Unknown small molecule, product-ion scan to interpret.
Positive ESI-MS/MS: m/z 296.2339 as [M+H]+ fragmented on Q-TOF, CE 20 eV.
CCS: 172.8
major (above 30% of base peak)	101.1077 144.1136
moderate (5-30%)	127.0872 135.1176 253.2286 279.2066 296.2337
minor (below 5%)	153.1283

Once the [M+H]+ adduct is accounted for, M = 296.2339 - 1.0073 = 295.2266 Da.
For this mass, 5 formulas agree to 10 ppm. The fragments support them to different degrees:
C16H29N3O2 +2.2 ppm, 100%
C11H30ClN7 +5.1 ppm, 48%
C9H26FN9O +7.4 ppm, 85%
Only C16H29N3O2 explains m/z 153.1283, assigning it to C10H17O+; C9H26FN9O does not.
The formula C16H29N3O2 best accounts for the observed fragments, at +2.2 ppm and RDBE 4.
Product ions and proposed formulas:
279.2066 C16H27N2O2+, loss of ammonia (H3N)
253.2286 C15H29N2O+, loss of isocyanic acid (CHNO)
153.1283 C10H17O+, loss of C6H13N3O
144.1136 C6H14N3O+, loss of C10H16O
135.1176 C10H15+, loss of C6H15N3O2
127.0872 C6H11N2O+, loss of C10H19NO
101.1077 C5H13N2+, loss of C11H17NO2
So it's CC(CC(=O)N1CCCN(C(N)=O)CC1)C1CCCCC1, which fits C16H29N3O2.
